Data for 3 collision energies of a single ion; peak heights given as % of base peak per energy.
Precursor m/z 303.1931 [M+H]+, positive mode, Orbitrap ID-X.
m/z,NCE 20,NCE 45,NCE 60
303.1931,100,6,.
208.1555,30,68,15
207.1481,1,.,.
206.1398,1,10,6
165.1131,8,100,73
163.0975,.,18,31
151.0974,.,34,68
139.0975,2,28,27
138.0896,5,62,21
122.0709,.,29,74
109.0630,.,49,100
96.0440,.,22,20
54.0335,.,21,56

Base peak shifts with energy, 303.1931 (C15H23N6O+) first, then 109.0630 (C5H7N3+) at the top of the ramp.
formula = C15H22N6O
smiles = Cc1oncc1CN1CCN(c2ccc(N(C)C)nn2)CC1
name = N,N-dimethyl-6-{4-[(5-methyl-1,2-oxazol-4-yl)methyl]piperazin-1-yl}pyridazin-3-amine
